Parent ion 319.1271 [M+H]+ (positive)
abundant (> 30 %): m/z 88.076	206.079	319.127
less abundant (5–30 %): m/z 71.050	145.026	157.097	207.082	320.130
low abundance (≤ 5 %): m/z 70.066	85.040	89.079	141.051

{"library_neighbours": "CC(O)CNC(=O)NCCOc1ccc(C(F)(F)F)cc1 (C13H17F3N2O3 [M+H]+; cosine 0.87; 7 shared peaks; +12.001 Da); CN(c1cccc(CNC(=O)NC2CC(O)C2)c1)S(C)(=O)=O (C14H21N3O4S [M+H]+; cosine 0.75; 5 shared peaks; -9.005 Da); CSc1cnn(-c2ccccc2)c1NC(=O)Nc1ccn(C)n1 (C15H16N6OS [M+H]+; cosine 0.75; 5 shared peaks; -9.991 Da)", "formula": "C14H17F3N2O3", "fragments": "206.079 C9H11F3NO+, 88.076 C4H10NO+, 71.050 C4H7O+", "name": "3-(oxolan-3-yl)-1-{2-[4-(trifluoromethyl)phenoxy]ethyl}urea", "smiles": "C1CC(NC(=O)NCCOc2ccc(C(F)(F)F)cc2)CO1", "instrument": "Bruker timsTOF Pro 2", "collision_energy": "20/40/60 eV combined", "ccs": "172.9"}
